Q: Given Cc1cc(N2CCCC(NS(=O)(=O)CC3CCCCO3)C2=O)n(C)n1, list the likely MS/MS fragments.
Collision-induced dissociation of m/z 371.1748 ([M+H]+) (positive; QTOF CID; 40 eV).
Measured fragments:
- >30%: 164.119 [C9H14N3+], 124.087 [C6H10N3+]
- 5-30%: 371.175 [C16H27N4O4S+], 209.140 [C10H17N4O+], 208.132, 207.124 [C10H15N4O+], 191.129 [C10H15N4+], 179.130 [C9H15N4+], 153.126, 138.066 [C6H8N3O+], 137.096, 123.092 [C7H11N2+], 113.071 [C5H9N2O+], 112.087 [C5H10N3+], 111.079, 99.081 [C6H11O+], 81.070 [C6H9+]
- <5%: 192.113 [C10H14N3O+], 180.104 [C7H18NO2S+], 79.054 [C6H7+]
